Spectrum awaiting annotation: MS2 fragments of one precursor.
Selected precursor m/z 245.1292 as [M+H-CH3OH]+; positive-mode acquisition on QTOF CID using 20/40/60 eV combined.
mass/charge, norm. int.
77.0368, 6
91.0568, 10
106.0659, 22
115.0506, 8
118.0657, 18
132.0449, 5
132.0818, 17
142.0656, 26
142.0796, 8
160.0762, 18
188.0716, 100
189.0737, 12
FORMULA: C15H20N2O3
SMILES: CCN1CC(C(=O)Nc2ccccc2COC)CC1=O
